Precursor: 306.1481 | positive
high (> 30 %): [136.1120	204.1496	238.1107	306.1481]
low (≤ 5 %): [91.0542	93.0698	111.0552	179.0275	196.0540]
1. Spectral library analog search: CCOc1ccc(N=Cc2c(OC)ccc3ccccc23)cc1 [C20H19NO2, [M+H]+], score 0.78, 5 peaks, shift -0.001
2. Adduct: [M+H]+
3. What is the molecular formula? C15H20ClN5
4. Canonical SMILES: Clc1cnn(C2CC3CCC(C2)N3CCn2cccn2)c1
5. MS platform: Orbitrap ID-X
6. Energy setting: 30% (normalized)
